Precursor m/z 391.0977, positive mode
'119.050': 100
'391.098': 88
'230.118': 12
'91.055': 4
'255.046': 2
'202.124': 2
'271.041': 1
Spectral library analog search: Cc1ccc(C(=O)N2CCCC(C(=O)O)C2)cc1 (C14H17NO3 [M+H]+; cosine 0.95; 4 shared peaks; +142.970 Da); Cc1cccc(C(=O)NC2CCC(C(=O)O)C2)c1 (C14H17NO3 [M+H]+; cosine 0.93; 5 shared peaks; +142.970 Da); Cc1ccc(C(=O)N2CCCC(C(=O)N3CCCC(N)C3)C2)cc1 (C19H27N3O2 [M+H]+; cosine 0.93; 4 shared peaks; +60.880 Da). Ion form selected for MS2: [M+H]+. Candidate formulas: C20H20Cl2N2O2 (+0.6 ppm), C10H13F2N10O3P (+6.8 ppm), C12H21Cl2FN4O5 (+8.0 ppm); 191 CHNOPSFCl formulas within 10 ppm. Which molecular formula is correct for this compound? C20H20Cl2N2O2. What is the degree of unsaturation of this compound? 11. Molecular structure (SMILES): Cc1ccc(C(=O)N2CCC(C(=O)Nc3ccc(Cl)c(Cl)c3)CC2)cc1. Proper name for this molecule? N-(3,4-dichlorophenyl)-1-(4-methylbenzoyl)piperidine-4-carboxamide. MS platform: Bruker timsTOF Pro 2. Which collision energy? 20 eV. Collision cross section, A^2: 198.2.
